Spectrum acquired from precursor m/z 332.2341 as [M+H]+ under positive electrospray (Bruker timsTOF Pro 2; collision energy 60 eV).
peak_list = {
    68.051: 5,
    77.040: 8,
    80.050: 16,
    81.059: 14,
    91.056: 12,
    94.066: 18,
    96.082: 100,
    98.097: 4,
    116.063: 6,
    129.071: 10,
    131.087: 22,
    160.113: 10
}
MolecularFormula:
C19H29N3O2
What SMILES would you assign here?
COCCC1(C(=O)N2CC(CN)C(c3ccccc3)C2)CCNC1
